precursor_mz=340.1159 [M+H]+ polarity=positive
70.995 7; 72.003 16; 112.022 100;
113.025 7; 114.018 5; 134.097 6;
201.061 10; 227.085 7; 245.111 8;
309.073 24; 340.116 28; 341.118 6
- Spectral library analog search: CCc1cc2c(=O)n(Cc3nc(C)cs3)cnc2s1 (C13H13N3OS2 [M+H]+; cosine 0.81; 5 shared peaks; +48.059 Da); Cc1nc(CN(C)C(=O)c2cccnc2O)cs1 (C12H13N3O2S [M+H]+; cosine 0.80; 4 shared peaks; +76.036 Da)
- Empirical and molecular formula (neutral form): C15H21N3O2S2
- Give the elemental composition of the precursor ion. C15H22N3O2S2+
- Peak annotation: 309.073 C14H17N2O2S2+, 227.085 C10H15N2O2S+, 112.022 C5H6NS+
- Double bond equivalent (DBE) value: 7
- Structure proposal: Cc1csc(CN(C)S(=O)(=O)c2ccc(C)c(N(C)C)c2)n1
- MS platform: Bruker timsTOF Pro 2
- CE: stepped 20/40/60 eV
- CCS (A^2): 181.3
